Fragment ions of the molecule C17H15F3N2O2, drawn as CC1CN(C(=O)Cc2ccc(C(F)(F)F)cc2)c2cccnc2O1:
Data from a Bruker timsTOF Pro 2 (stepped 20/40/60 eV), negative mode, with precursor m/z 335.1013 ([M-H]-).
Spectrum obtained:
strong (>30%): 185.0218
medium (5-30%): 149.0725 108.0332 165.0160 145.0096 137.0208
weak (<5%): 157.0271 335.1020 117.0152
Ion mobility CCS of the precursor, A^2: 177.1
